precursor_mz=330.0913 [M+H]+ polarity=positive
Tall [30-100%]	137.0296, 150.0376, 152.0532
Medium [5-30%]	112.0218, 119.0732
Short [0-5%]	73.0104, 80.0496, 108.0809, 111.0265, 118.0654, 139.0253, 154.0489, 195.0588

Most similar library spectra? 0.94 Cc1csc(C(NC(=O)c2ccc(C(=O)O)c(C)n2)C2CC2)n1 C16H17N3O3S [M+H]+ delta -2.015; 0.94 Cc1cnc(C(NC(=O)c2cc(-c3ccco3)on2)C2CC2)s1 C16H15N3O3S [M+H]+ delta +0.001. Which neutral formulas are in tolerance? C16H13ClFN5 (-1.0 ppm), C16H15N3O3S (+1.9 ppm), C11H10F3N7O2 (-2.4 ppm); 70 CHNOPSFCl formulas within 10 ppm. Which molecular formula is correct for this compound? C16H15N3O3S. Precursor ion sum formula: C16H16N3O3S+. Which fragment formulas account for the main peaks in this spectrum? 152.0532 C8H10NS+; 150.0376 C8H8NS+; 137.0296 C7H7NS+. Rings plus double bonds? 11. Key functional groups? amide, furan, thiazole. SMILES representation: Cc1csc(C(NC(=O)c2cc(-c3ccco3)on2)C2CC2)n1. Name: N-[cyclopropyl(4-methyl-1,3-thiazol-2-yl)methyl]-5-(furan-2-yl)-1,2-oxazole-3-carboxamide. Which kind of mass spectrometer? Bruker timsTOF Pro 2. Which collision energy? 40 eV. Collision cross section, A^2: 178.3.
